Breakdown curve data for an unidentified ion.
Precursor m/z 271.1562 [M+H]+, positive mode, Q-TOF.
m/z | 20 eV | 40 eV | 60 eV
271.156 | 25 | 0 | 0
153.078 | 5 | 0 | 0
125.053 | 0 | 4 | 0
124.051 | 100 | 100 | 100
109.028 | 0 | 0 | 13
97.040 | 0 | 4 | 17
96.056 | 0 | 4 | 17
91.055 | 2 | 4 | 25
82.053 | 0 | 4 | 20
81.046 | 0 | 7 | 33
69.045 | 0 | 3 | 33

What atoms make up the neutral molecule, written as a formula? C15H18N4O. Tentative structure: CC1CN(C(=O)Nc2cnn(C)c2)C1c1ccccc1.
